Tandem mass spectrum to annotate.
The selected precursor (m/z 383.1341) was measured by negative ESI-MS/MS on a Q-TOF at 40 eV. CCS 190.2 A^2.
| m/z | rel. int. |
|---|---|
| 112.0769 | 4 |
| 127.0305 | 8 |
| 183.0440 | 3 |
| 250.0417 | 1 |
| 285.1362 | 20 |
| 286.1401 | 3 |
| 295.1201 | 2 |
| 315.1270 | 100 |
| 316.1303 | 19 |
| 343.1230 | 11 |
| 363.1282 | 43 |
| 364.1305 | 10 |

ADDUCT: [M-H]-
NEUTRAL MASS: 384.1409
FRAGMENTS: 363.1282 C17H17F2N4O3-, 343.1230 C17H16FN4O3-, 285.1362 C15H17N4O2-
NEUTRAL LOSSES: FH (hydrogen fluoride) to 363.1282
FORMULA: C17H19F3N4O3
RDBE: 9
SMILES: CNC(=O)C1(C)CCN(C(=O)c2ccc3c(c2)[nH]c(=O)n3CC(F)(F)F)C1
